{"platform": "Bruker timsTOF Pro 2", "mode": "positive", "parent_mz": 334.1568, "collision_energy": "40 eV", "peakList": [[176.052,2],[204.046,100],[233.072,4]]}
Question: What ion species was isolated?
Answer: [M+H]+
Question: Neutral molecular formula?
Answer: C17H20FN3O3
Question: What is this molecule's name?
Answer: N-tert-butyl-2-[(6-fluoro-8-methyl-4-oxo-1,4-dihydroquinolin-3-yl)formamido]acetamide
Question: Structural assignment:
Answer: Cc1cc(F)cc2c(=O)c(C(=O)NCC(=O)NC(C)(C)C)c[nH]c12
